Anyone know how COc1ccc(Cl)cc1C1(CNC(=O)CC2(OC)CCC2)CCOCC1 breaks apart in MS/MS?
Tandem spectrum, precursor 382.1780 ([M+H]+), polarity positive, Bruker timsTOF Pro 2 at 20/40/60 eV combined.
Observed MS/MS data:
Mass	Intensity	ion
97.065	18	C6H9O+
112.076	7	C6H10NO+
125.016	19	C7H6Cl+
155.026	28	C8H8ClO+
158.073	12
159.080	8	C11H11O+
169.006	70
171.081	12	C12H11O+
174.104	8
186.104	22
193.042	11	C11H10ClO+
195.049	9
221.073	17	C13H14ClO+
239.084	11	C13H16ClO2+
282.089	17	C14H17ClNO3+
350.152	100	C19H25ClNO3+
382.178	31	C20H29ClNO4+
Ion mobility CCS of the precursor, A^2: 191.2
